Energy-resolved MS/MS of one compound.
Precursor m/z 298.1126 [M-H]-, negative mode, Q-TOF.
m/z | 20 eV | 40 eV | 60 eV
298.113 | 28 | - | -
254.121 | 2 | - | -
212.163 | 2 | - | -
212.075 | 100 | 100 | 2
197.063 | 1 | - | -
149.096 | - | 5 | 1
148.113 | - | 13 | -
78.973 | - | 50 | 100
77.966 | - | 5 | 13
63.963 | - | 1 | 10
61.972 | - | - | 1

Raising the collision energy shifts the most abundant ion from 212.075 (C10H14NO2S-) to 78.973 (HNO2S-).
1. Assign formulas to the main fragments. 212.075 C10H14NO2S-, 78.973 HNO2S-, 77.966 NO2S-, 63.963 O2S-
2. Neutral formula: C14H21NO4S
3. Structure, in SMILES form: C(=O)(O)CCCNS(=O)(=O)c1c(C)c(C)cc(C)c1C
